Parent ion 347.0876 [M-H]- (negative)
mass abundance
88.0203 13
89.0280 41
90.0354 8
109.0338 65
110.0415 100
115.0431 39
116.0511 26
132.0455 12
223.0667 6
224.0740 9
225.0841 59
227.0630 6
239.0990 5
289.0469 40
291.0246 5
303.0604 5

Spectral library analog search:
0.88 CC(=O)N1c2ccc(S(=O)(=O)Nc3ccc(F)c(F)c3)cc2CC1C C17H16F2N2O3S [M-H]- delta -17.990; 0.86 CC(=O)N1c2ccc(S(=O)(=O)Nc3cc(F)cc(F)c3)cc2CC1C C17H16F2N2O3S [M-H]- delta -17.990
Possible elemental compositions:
C10H17N6O6P (+0.5 ppm), C17H17FN2O3S (+1.4 ppm), C12H24Cl2FN2O2P (+3.5 ppm); 109 CHNOPSFCl formulas within 10 ppm
State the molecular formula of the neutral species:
C17H17FN2O3S
Neutral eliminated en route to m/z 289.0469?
C3H6O
Compound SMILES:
CC(=O)N1c2ccc(S(=O)(=O)Nc3cccc(F)c3)cc2CC1C
Which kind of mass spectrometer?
Bruker timsTOF Pro 2
Energy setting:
60 eV
Collision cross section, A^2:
182.2
